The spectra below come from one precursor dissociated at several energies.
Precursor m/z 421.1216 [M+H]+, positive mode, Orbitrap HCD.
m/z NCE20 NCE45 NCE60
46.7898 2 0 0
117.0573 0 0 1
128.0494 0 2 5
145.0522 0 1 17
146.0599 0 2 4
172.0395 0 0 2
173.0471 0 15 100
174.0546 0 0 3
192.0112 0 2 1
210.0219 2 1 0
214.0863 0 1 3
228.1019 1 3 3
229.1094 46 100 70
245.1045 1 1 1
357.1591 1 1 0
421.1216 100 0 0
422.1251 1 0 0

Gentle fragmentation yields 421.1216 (C23H21N2O4S+) as the main ion, while stronger fragmentation makes 173.0471 (C10H7NO2+) the main ion.
FORMULA: C23H20N2O4S
SMILES: c1c(NS(=O)(=O)c2cccc3cccnc23)ccc2oc3c(c12)C(=O)CC(C)(C)C3
